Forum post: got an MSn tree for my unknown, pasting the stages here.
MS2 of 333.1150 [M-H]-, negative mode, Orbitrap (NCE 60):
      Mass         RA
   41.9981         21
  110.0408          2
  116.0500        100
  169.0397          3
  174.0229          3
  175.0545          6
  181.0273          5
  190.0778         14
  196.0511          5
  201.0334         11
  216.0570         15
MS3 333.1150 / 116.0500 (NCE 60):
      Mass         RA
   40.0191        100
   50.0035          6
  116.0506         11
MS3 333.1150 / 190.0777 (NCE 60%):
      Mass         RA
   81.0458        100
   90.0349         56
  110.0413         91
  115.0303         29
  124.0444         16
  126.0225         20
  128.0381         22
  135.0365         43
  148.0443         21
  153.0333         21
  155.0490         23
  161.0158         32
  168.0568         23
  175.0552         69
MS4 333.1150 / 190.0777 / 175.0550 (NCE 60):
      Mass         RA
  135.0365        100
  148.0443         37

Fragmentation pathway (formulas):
C19H14FN4O-, minus C11H8FN3O gives C8H6N-
C19H14FN4O-, minus C9H5NO gives C10H9FN3-, minus CH3 gives C9H6FN3-
1. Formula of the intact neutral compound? C19H15FN4O
2. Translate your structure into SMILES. Cc1c(C#N)cccc1C(=O)Nc1ccc(-n2ccnc2C)c(F)c1
